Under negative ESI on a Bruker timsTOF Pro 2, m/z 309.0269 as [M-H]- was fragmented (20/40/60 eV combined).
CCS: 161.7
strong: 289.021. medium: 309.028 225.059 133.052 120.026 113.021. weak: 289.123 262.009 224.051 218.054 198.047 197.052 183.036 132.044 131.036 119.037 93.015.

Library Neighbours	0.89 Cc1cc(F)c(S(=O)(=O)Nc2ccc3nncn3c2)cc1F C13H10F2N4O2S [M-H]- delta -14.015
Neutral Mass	310.0336
Formula	C12H8F2N4O2S
Rdbe	10
Smiles	O=S(=O)(Nc1ccc2nncn2c1)c1ccc(F)cc1F
